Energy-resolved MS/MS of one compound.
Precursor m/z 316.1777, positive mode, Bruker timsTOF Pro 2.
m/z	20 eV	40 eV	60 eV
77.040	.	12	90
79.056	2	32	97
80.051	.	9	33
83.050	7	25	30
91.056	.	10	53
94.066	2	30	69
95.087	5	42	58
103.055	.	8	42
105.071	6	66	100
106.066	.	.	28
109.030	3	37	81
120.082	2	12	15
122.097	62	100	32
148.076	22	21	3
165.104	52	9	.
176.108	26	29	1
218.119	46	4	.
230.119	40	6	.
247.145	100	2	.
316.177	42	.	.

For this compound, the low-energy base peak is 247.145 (C14H19N2O2+) and the high-energy base peak is 105.071 (C8H9+).
{"adduct": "[M+H]+", "formula": "C16H21N5O2", "smiles": "NC1CC12CCC(NC(=O)c1ccc(Cn3ccnn3)o1)CC2"}
